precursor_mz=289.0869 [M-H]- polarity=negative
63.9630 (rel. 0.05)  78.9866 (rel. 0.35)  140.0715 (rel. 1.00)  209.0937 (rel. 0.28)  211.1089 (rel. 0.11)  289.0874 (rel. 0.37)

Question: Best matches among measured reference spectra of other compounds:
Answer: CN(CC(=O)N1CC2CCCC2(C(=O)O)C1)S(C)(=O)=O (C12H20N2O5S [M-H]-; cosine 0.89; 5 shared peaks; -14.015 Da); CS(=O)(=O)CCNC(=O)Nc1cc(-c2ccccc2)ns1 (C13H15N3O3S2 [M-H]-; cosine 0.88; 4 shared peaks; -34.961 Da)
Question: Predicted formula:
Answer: C11H18N2O5S
Question: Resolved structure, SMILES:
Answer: CN(CC(=O)N1C2CCC1C(C(=O)O)C2)S(C)(=O)=O
Question: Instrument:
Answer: Bruker timsTOF Pro 2
Question: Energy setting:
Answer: stepped 20/40/60 eV
Question: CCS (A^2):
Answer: 164.2
